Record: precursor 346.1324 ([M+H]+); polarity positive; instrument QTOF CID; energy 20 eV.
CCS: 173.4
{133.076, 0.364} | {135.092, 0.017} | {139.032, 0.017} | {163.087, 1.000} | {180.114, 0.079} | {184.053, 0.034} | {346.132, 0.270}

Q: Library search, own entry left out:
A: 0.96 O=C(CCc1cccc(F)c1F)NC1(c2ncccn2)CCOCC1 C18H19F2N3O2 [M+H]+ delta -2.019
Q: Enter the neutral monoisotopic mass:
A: 345.1244
Q: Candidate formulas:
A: C10H22Cl2FN7O (+1.3 ppm), C18H20ClN3O2 (+2.1 ppm), C16H19N5O2S (-2.4 ppm), C8H24ClN9S2 (-9.7 ppm); 67 CHNOPSFCl formulas within 10 ppm
Q: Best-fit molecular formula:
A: C18H20ClN3O2
Q: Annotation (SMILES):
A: O=C(CCc1cccc(Cl)c1)NC1(c2ncccn2)CCOCC1
Q: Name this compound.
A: 3-(3-chlorophenyl)-N-[4-(pyrimidin-2-yl)oxan-4-yl]propanamide
